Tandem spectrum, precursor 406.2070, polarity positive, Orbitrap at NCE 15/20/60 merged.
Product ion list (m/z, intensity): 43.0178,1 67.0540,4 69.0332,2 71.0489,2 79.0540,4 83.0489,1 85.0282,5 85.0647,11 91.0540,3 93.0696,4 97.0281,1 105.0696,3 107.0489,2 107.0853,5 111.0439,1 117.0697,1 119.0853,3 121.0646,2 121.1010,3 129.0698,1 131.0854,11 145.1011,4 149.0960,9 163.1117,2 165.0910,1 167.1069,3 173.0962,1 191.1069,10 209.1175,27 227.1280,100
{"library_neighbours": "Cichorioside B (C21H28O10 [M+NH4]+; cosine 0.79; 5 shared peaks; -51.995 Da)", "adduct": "[M+NH4]+", "candidate_formulas": "C12H21FN10O4 (+0.1 ppm), C18H28O9 (-0.4 ppm), C17H23F3N4O3 (+2.4 ppm), C15H20N10O3 (+3.1 ppm), C21H26FN2O2P (+4.1 ppm); 49 CHNOPSFCl formulas within 5 ppm", "formula": "C18H28O9", "fragments": "227.1280 C12H19O4+; 209.1175 C12H17O3+; 191.1069 C12H15O2+; 131.0854 C10H11+; 85.0647 C5H9O+", "rdbe": "5", "class": "Lipids and lipid-like molecules > Fatty Acyls > Fatty acyl glycosides", "np_class": "Fatty acids / Fatty acyl glycosides / Fatty acyl glycosides of mono- and disaccharides", "smiles": "O=C(O)CC1CCC(=O)C1CC=CCCOC1OC(CO)C(O)C(O)C1O", "reported_from": "Solanum tuberosum, Origanum vulgare, Origanum dictamnus, Breynia vitis-idaea and others"}
